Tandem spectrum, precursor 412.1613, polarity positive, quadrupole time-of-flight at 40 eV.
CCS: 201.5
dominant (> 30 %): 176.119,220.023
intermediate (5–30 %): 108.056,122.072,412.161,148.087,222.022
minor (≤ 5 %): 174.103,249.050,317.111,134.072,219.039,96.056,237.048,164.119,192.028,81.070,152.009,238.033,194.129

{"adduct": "[M+H]+", "formula": "C21H22FN5OS", "groups": "amide; benzene ring; piperidine; thiazole; pyrimidine; aryl fluoride", "name": "2-[(2-fluorophenyl)methyl]-N-{[1-(pyrimidin-2-yl)piperidin-4-yl]methyl}-1,3-thiazole-4-carboxamide", "smiles": "c1sc(Cc2ccccc2F)nc1C(=O)NCC1CCN(c2ncccn2)CC1"}
